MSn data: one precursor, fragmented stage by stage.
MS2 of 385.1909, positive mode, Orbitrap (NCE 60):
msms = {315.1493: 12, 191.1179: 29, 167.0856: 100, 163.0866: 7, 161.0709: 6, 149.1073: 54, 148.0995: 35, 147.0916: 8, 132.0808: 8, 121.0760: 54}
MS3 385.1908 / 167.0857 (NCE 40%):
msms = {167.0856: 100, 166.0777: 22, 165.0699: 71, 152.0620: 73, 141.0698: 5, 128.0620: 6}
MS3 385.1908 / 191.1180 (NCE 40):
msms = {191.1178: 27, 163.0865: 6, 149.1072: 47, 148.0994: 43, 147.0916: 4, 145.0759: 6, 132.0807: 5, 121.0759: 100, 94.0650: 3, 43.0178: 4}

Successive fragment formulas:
C25H25N2O2+, minus C12H14N2O2 gives C13H11+
C25H25N2O2+, minus C14H10O gives C11H15N2O+
ADDUCT: [M+H]+
FORMULA: C25H24N2O2
SMILES: C1CCN(C(C)=O)c2ccc(NC(=O)Cc3ccc(-c4ccccc4)cc3)cc21
